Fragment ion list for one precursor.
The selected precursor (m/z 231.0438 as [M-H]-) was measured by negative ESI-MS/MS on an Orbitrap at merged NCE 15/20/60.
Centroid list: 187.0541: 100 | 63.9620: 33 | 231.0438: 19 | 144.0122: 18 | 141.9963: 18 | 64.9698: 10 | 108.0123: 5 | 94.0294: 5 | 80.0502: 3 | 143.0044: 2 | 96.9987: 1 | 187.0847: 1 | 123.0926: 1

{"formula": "C8H12N2O4S", "name": "4-(dimethylsulfamoyl)-1-methyl-1H-pyrrole-2-carboxylic acid", "smiles": "CN(C)S(=O)(=O)c1cc(C(=O)O)n(C)c1"}
